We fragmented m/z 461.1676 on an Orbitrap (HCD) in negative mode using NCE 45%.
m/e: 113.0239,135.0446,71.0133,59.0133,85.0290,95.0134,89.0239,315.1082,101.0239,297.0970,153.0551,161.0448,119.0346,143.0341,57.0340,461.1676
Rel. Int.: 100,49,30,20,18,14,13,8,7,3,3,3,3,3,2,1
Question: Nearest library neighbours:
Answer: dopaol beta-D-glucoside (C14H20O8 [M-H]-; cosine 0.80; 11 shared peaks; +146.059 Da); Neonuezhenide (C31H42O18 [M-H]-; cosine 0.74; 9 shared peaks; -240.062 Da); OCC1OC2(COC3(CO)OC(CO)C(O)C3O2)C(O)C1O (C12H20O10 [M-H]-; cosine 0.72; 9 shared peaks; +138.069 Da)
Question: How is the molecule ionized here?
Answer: [M-H]-
Question: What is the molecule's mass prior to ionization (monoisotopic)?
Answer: 462.1737
Question: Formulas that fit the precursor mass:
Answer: C22H25ClF2N6O (+0.5 ppm), C17H30F4N4O2S2 (+0.5 ppm), C20H30O12 (+2.5 ppm), C21H30Cl2F2N4O (-3.5 ppm), C18H33ClF2N2O5S (-3.9 ppm); 128 CHNOPSFCl formulas within 5 ppm
Question: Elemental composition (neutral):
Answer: C20H30O12
Question: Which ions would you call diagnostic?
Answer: 113.0239 = hexuronic-acid or hexose ring fragment; 59.0133 = acetate or sugar cross-ring ion
Question: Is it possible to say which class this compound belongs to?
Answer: Organic oxygen compounds / Organooxygen compounds
Question: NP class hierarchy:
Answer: Shikimates and Phenylpropanoids / Phenylethanoids (C6-C2) / Phenylethanoids
Question: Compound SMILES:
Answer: CC1OC(OC2C(O)C(CO)OC(OCCc3ccc(O)c(O)c3)C2O)C(O)C(O)C1O
Question: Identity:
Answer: Verbasoside
Question: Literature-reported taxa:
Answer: Rehmannia glutinosa, Barleria strigosa, among others
